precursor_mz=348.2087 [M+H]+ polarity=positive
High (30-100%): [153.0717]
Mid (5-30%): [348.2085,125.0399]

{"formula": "C19H26FN3O2", "smiles": "CCOc1ccc(CN2CCCC(c3nnc(CC)o3)C2C)cc1F", "instrument": "Bruker timsTOF Pro 2", "collision_energy": "20 eV", "ccs": "190.6"}
